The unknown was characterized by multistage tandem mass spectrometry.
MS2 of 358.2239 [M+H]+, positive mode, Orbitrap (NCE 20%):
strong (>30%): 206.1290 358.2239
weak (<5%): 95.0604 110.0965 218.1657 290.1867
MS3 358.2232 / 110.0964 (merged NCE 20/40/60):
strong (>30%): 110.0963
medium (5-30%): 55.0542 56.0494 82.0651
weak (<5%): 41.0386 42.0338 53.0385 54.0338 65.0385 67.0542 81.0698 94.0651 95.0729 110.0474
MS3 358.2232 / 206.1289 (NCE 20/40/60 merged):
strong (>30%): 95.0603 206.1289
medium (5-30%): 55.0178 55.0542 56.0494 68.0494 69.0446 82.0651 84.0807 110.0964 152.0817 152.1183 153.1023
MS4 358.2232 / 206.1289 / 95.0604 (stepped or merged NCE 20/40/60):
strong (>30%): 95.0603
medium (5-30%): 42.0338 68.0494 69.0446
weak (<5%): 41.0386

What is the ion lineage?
C19H28N5O2+, minus C12H16N4O2 gives C7H12N+
C19H28N5O2+, minus C8H12N2O gives C11H16N3O+, minus C6H9NO gives C5H7N2+
Question: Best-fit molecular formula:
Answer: C19H27N5O2
Question: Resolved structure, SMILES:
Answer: CC(C(=O)N1CCC(COc2ccc(C(C)(C)C)nn2)C1)n1cccn1
